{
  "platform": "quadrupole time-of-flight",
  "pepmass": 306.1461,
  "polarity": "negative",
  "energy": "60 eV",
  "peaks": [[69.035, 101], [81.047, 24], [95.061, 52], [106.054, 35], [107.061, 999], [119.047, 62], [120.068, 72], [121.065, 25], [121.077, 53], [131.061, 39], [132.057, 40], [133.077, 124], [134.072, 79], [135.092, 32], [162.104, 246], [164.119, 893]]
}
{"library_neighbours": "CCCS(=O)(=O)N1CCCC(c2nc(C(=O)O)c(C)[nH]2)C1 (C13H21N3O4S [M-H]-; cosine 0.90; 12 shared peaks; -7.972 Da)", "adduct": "[M-H]-", "neutral_mass": "307.1532", "formula": "C15H21N3O4", "precursor_ion": "C15H20N3O4-", "rdbe": "7", "smiles": "Cc1nc(C2CCCN(C(=O)OCC3CC3)C2)[nH]c1C(=O)O", "name": "2-{1-[(cyclopropylmethoxy)carbonyl]piperidin-3-yl}-4-methyl-1H-imidazole-5-carboxylic acid"}
